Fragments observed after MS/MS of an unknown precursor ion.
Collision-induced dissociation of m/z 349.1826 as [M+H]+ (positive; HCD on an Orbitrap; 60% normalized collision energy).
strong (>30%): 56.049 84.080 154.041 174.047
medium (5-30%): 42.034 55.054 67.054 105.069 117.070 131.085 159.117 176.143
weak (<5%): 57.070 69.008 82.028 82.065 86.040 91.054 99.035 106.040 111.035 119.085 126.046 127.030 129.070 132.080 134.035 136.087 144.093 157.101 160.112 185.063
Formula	C18H22F2N4O
Rdbe	9
Groups	urea; benzene ring; piperidine; pyrazole
Smiles	Cc1ccccc1C1CCN(C(=O)Nc2ccn(CC(F)F)n2)CC1
